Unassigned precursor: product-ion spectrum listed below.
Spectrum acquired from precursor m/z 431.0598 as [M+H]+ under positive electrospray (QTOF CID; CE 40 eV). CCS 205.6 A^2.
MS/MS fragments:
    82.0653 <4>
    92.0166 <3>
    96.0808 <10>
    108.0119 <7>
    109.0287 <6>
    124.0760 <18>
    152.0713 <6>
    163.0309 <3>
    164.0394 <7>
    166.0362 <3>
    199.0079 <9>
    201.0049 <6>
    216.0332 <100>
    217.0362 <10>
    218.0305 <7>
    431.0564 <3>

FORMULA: C18H20Cl2N2O4S
GROUPS: amide, sulfonamide, benzene ring, furan, aryl chloride
SMILES: Cc1oc(S(=O)(=O)N(C)C)cc1C(=O)N1CCc2c(Cl)cc(Cl)cc2C1C
